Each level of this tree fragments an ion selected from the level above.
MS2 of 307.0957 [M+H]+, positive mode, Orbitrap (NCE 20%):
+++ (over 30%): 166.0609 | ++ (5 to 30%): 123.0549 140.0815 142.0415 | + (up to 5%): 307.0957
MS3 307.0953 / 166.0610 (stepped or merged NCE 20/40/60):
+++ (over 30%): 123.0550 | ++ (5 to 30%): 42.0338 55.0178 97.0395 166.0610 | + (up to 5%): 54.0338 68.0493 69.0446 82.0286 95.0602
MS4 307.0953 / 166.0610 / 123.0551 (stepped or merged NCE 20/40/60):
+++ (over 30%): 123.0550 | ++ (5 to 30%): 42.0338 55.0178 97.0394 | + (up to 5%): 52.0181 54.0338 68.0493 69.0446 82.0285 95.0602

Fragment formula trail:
C14H16ClN4O2+, minus C7H8ClN gives C7H8N3O2+, minus CHNO gives C6H7N2O+
What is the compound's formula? C14H15ClN4O2. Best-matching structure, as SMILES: Cc1c(Cl)cccc1NC(=O)NCCn1ncccc1=O.
